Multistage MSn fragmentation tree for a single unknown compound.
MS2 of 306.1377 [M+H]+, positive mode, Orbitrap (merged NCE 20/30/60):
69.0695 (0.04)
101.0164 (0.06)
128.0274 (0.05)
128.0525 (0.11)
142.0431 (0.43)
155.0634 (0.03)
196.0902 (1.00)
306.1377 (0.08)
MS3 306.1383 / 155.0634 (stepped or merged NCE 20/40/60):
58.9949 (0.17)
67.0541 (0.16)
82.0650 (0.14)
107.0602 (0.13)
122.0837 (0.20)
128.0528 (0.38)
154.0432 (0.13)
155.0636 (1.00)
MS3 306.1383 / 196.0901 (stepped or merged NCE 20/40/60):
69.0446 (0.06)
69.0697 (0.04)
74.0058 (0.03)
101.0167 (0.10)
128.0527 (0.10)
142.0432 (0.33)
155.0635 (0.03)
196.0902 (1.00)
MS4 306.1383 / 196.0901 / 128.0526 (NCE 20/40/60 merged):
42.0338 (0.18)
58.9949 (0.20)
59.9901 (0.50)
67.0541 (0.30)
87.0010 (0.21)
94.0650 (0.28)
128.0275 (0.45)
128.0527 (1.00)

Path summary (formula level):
C14H20N5OS+, minus C7H9N3O gives C7H11N2S+
C14H20N5OS+, minus C5H6N2O gives C9H14N3S+
- What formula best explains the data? C14H19N5OS
- Proposed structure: Cc1cnc(OCC2CCCN(c3nc(C)ns3)C2)nc1
